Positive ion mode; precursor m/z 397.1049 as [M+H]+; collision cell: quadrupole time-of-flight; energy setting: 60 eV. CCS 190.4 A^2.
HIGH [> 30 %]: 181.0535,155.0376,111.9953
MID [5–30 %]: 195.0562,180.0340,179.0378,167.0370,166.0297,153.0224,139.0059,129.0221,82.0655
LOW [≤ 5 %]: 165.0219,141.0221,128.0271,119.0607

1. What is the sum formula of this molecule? C18H16ClF3N4O
2. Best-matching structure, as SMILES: FC(F)(F)c1ccc2oc(CN3CCN(c4ccc(Cl)cn4)CC3)nc2c1
3. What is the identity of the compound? 2-{[4-(5-chloropyridin-2-yl)piperazin-1-yl]methyl}-5-(trifluoromethyl)-1,3-benzoxazole
